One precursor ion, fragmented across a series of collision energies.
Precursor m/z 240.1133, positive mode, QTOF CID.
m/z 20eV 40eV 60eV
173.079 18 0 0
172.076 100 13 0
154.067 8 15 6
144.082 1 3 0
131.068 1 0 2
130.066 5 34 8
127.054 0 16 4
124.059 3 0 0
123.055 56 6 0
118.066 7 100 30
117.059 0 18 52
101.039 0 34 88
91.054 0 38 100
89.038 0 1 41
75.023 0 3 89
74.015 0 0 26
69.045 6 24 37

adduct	[M+H]+
formula	C14H13N3O
smiles	C#Cc1cccc(NC(=O)CCn2cccn2)c1
